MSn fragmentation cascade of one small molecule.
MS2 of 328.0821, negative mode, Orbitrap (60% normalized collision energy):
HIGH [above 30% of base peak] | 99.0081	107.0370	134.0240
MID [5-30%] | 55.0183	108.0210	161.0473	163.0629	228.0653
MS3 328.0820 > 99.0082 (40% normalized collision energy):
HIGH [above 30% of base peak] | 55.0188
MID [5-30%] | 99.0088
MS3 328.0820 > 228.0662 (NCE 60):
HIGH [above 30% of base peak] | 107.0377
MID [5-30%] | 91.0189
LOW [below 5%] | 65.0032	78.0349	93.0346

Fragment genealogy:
C17H14NO6- -(C13H11NO3)-> C4H3O3-
C17H14NO6- -(C4H4O3)-> C13H10NO3-
{"adduct": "[M-H]-", "formula": "C17H15NO6", "name": "4-[4-(1,3-benzodioxol-5-yloxy)anilino]-4-oxobutanoic acid", "smiles": "c1c(Oc2ccc(NC(=O)CCC(=O)O)cc2)ccc2c1OCO2"}
